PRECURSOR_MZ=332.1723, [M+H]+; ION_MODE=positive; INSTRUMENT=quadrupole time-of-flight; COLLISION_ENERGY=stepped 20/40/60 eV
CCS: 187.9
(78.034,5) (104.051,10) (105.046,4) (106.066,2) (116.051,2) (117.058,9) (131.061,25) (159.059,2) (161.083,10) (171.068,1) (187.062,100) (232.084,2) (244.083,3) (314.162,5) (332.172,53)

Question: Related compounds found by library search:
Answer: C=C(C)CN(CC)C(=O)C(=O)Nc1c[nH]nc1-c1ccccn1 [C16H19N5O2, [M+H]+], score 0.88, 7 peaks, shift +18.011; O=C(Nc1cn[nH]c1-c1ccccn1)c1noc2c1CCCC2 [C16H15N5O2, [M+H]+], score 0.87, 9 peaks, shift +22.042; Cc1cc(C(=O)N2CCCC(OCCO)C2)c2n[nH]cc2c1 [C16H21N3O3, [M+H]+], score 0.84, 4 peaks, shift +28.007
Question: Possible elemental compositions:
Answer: C16H21N5O3 (+1.8 ppm), C12H26FNO8 (+2.4 ppm), C13H25N5O3S (-8.4 ppm); 36 CHNOPSFCl formulas within 10 ppm
Question: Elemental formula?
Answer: C16H21N5O3
Question: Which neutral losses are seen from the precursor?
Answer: H2O (water) to 314.162
Question: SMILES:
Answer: CC(C)(C)C(O)CNC(=O)C(=O)Nc1c[nH]nc1-c1ccccn1
Question: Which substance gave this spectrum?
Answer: N-(2-hydroxy-3,3-dimethylbutyl)-N'-[3-(pyridin-2-yl)-1H-pyrazol-4-yl]ethanediamide
